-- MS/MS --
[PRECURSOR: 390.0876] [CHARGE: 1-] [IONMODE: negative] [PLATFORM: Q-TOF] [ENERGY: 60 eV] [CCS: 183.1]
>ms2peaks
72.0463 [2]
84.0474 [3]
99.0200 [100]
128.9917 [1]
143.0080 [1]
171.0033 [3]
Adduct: [M+HCOO]-
Formula: C14H17ClFN3O4
Groups: amide; alcohol; urea; benzene ring; morpholine; aryl fluoride; aryl chloride
Smiles: NC(=O)NC(CO)C(=O)N1CCOC(c2ccc(F)cc2Cl)C1
Name: {1-[2-(2-chloro-4-fluorophenyl)morpholin-4-yl]-3-hydroxy-1-oxopropan-2-yl}urea
